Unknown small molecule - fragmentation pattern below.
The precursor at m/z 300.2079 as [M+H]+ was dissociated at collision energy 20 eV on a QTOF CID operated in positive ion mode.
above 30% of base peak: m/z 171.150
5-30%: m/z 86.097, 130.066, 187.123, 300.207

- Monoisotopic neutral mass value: 299.1998
- Composition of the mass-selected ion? C18H26N3O+
- Can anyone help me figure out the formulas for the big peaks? 187.123 C12H15N2+, 171.150 C9H19N2O+, 130.066 C9H8N+, 86.097 C5H12N+
- How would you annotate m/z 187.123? C12H15N2+
- Neutral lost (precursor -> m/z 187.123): C6H11NO
- What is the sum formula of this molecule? C18H25N3O
- Compute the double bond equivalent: 8
- Anyone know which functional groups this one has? amide, tertiary amine, nitrile, benzene ring
- Putative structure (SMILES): c1(C#N)ccc(C(C)N(CC)CC(=O)NC2CCCC2)cc1
